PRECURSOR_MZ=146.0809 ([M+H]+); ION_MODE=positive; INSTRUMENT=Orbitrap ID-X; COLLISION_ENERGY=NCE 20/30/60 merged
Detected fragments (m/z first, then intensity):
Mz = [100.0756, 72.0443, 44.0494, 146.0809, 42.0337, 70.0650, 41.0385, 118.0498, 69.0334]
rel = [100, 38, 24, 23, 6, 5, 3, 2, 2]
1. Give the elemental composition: C6H11NO3
2. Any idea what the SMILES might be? CNC1(C(=O)O)CCOC1
